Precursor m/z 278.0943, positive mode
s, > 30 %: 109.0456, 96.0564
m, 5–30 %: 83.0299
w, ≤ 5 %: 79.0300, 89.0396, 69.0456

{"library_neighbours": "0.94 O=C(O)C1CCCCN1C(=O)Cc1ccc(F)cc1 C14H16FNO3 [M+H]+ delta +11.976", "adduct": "[M+H]+", "neutral_mass": "277.0863", "candidate_formulas": "C13H12FN3O3 (+2.7 ppm), C9H16F4NO2P (+5.6 ppm), C11H9F2N7 (-6.2 ppm), C7H13FN7O2P (+6.4 ppm), C9H18ClF2NO4 (-8.0 ppm); 33 CHNOPSFCl formulas within 10 ppm", "formula": "C13H12FN3O3", "diagnostic_ions": "109.0456 = fluorobenzyl", "smiles": "O=C(O)Cn1ccc(NC(=O)Cc2cccc(F)c2)n1", "name": "2-{3-[2-(3-fluorophenyl)acetamido]-1H-pyrazol-1-yl}acetic acid", "instrument": "Bruker timsTOF Pro 2", "collision_energy": "60 eV", "ccs": "164.4"}
